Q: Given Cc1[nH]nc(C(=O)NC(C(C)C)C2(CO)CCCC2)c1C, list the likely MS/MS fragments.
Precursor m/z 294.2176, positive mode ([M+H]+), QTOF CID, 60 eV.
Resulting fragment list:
mz,Rel. Int.,label
77.0387,0.03,
79.0547,0.07,C6H7+
81.0711,0.10,C6H9+
95.0604,0.02,C5H7N2+
95.0860,0.07,C7H11+
123.0559,1.00,C6H7N2O+
Ion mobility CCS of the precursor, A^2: 169.9
